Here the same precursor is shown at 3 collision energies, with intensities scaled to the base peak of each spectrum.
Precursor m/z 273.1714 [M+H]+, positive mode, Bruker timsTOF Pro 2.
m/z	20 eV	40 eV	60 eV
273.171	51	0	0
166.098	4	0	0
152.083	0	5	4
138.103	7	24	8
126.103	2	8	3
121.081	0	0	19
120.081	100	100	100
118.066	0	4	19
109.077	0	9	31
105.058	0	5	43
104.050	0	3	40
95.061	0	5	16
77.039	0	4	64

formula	C15H20N4O
smiles	O=C(CN(C)c1ccccc1)Nc1c(C)nn(C)c1C
